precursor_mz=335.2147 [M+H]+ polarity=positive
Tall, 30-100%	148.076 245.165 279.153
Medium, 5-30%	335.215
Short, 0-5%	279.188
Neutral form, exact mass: 334.2079
Q: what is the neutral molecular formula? C19H30N2OS
Exercise: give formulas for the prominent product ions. 279.188 C16H27N2S+; 279.153 C15H23N2OS+; 245.165 C15H21N2O+; 148.076 C9H10NO+
Determine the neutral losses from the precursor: C4H8 (butene) to 279.153
Suggested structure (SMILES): CN(C)c1cccc(C(=O)N2CCCCC2CSC(C)(C)C)c1
MS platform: Orbitrap ID-X
CE: NCE 20
